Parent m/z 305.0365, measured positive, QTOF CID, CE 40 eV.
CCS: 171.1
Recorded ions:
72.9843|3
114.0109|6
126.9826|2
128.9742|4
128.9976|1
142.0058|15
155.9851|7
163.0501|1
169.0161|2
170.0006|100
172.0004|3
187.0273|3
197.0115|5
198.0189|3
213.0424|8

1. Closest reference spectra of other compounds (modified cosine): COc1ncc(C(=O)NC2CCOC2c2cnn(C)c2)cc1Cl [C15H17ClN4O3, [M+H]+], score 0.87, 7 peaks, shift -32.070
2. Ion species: [M+H]+
3. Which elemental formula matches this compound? C11H13ClN2O4S
4. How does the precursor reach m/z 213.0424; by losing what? C2H4O2S
5. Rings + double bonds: 6
6. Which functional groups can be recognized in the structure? amide, sulfone, methoxy, pyridine, aryl chloride
7. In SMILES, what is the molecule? COc1ncc(C(=O)NC2CCS(=O)(=O)C2)cc1Cl
